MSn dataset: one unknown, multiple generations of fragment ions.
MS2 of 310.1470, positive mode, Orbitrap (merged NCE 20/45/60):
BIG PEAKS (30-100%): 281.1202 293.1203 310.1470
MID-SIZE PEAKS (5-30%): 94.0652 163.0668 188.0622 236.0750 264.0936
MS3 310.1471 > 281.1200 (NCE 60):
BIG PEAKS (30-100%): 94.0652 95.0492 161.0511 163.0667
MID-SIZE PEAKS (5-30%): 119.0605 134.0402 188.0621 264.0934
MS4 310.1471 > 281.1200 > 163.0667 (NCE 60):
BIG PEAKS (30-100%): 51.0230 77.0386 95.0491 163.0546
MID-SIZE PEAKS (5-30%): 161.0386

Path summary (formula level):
C17H17FN5+ -(CH3N)-> C16H14FN4+
Question: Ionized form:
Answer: [M+H]+
Question: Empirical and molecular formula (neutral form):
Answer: C17H16FN5
Question: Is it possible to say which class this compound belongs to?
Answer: Benzene and substituted derivatives / Phenylmethylamines
Question: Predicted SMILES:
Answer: NCc1ccc(Nc2ncc(F)c(Nc3ccccc3)n2)cc1
